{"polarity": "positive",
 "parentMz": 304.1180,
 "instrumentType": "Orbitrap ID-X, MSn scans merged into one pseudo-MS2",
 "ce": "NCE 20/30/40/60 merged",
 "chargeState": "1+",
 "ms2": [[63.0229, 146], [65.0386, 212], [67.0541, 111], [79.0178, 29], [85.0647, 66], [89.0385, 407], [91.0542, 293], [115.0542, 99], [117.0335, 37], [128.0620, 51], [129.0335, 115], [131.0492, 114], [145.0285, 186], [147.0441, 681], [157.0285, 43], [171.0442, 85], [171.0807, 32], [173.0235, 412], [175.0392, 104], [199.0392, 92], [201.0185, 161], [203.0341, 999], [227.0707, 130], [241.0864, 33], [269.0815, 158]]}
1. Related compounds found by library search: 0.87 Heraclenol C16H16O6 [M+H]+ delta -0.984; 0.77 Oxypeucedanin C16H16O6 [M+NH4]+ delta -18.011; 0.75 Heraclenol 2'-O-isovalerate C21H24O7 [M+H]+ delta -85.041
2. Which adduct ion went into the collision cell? [M+NH4]+
3. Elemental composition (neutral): C16H14O5
4. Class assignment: Coumarins and derivatives / Furanocoumarins
5. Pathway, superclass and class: Shikimates and Phenylpropanoids > Coumarins
6. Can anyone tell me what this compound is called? Heraclenin
7. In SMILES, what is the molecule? CC1(C)OC1COc1c2occc2cc2ccc(=O)oc12
8. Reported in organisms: Prangos uloptera, Ammi majus, Stauranthus perforatus, among others
